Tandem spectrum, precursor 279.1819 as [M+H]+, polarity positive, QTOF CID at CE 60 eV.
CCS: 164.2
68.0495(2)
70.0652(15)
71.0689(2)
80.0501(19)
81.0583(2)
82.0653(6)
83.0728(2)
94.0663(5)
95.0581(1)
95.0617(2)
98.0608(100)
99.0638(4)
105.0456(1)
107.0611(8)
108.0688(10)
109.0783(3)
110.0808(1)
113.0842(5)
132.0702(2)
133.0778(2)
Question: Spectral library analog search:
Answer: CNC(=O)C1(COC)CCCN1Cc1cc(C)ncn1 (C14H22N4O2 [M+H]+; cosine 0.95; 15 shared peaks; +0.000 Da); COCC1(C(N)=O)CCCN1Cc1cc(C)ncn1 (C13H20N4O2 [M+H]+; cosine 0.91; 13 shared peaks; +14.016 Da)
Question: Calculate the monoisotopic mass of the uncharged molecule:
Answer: 278.1743
Question: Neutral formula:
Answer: C14H22N4O2
Question: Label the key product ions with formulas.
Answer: 108.0688 C6H8N2+; 107.0611 C6H7N2+; 98.0608 C5H8NO+; 80.0501 C5H6N+; 70.0652 C4H8N+
Question: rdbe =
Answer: 6
Question: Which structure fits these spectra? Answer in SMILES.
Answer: CNC(=O)C1(COC)CCCN1Cc1ncc(C)cn1
